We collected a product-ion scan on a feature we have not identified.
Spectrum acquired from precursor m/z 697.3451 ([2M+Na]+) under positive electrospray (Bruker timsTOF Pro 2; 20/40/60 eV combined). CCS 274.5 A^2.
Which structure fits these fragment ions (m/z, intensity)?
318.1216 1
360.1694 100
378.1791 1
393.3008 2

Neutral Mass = 337.1790
Precursor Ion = C40H46N6NaO4+
Fragments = 360.1694 C20H23N3NaO2+
Formula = C20H23N3O2
Rdbe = 11
Groups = amide, aniline nitrogen, benzene ring, pyridine
Smiles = C(=O)(c1ccc(OC(C)C)nc1)N1CCN(C2CC2)c2ccccc21
